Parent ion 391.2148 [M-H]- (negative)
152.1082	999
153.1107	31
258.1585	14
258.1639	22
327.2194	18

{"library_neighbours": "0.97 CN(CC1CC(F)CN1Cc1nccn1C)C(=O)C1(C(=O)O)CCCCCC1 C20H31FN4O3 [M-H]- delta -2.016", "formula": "C20H29FN4O3", "fragments": "152.1082 C9H14NO-", "smiles": "N1(Cc2cnn(C)c2)CC(F)CC1CN(C)C(=O)C1(C(=O)O)CC2CCC1C2", "instrument": "Bruker timsTOF Pro 2", "collision_energy": "40 eV", "ccs": "198.5"}
